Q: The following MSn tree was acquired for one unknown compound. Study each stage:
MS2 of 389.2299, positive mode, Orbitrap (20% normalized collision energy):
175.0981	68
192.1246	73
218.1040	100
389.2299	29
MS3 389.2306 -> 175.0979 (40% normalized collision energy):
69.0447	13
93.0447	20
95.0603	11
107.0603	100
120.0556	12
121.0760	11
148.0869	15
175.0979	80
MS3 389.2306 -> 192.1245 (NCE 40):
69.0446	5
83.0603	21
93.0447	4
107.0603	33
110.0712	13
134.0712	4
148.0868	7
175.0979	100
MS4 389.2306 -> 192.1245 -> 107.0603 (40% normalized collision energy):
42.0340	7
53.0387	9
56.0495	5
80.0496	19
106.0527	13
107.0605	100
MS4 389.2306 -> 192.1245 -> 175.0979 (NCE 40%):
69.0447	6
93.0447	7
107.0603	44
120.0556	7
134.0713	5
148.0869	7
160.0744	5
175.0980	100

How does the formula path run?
C19H29N6O3+ -(C10H18N2O3)-> C9H11N4+
C19H29N6O3+ -(C10H15NO3)-> C9H14N5+ -(H3N)-> C9H11N4+
ADDUCT: [M+H]+
FORMULA: C19H28N6O3
SMILES: n1ccn(C)c1C(NC(=O)NC(C)C1CC(C(=O)O)C1(C)C)c1nccn1C
